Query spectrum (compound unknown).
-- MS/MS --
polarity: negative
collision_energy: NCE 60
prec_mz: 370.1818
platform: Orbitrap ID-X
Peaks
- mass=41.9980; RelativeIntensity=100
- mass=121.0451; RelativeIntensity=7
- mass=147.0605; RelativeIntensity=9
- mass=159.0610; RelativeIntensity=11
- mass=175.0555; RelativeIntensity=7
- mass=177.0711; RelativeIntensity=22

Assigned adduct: [M-H]-. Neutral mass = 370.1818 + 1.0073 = 371.1891 Da.
Of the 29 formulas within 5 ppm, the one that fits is C22H26FNO3 (-1.6 ppm, RDBE 10).
Subformula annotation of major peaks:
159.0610 C11H8F-, loss of C11H17NO3
147.0605 C10H8F-, loss of C12H17NO3
121.0451 C8H6F-, loss of C14H19NO3
41.9980 CNO-, loss of C21H25FO2; cyanate
Match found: C22H26FNO3 / Cc1cc(C)cc(C(O)CNC(=O)C2(c3ccc(F)cc3)CCOCC2)c1
